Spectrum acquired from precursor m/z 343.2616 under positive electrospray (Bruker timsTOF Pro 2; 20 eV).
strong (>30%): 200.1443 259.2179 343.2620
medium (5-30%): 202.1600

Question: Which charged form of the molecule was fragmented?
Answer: [M+H]+
Question: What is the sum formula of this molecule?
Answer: C19H30N6
Question: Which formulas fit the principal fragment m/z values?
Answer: 259.2179 C17H27N2+; 202.1600 C14H20N+; 200.1443 C14H18N+
Question: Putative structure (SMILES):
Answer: CC(c1nnnn1C)N(C)CC1(C)CCN(Cc2ccccc2)CC1
